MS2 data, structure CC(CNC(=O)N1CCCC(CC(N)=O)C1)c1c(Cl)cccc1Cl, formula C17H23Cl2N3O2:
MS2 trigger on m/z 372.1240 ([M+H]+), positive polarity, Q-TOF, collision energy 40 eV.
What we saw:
30-100%: [126.092 [C7H12NO+]]
5-30%: [124.076 [C7H10NO+] 143.119 [C7H15N2O+] 169.098 [C8H13N2O2+]]
0-5%: [81.071 [C6H9+] 83.050 [C5H7O+] 83.086 [C6H11+] 84.081 [C5H10N+] 108.081 [C7H10N+] 109.065 [C7H9O+] 152.071 [C8H10NO2+] 158.977 [C7H5Cl2+]]
Ion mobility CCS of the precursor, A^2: 175.8
